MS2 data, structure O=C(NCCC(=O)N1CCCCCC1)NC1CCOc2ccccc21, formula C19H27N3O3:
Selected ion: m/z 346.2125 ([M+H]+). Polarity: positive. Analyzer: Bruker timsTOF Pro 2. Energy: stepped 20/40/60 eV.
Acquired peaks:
# Major (>30%)
214.1558, 197.1289, 171.1497, 154.1233, 133.0652, 105.0700
# Moderate (5-30%)
126.0919, 103.0546, 100.1123, 79.0544, 77.0386
# Minor (<5%)
346.2136
